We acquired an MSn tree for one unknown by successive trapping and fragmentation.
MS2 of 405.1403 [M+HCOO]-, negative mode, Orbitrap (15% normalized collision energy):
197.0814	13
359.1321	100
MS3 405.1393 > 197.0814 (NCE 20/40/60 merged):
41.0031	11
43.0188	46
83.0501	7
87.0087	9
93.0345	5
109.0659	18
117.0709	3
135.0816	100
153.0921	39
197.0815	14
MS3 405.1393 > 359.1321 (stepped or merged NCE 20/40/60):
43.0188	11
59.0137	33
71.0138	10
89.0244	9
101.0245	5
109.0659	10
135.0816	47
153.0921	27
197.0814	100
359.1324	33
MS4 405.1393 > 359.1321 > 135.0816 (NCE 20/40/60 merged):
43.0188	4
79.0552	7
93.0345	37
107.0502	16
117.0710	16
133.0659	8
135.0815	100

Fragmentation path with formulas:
C17H25O11- -(C7H12O7)-> C10H13O4-
C17H25O11- -(CH2O2)-> C16H23O9- -(C7H12O8)-> C9H11O-
formula	C16H24O9
class	Prenol lipids / Terpene glycosides
np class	Terpenoids / Monoterpenoids / Iridoids monoterpenoids
smiles	C1(CO)OC(OC2OC=C(C(=O)O)C3CCC(C)C23)C(O)C(O)C1O
reported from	Argylia radiata, Nepeta cataria and others
